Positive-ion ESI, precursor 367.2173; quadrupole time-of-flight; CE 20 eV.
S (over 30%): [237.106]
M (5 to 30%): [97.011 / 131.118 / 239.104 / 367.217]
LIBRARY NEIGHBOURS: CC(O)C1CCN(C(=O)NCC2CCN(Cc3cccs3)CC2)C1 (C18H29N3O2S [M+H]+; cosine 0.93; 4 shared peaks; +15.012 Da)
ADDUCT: [M+H]+
FORMULA: C18H30N4O2S
PRECURSOR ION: C18H31N4O2S+
SMILES: CCNC(=O)CN(CC)C(=O)NCC1CCCN(Cc2cccs2)C1
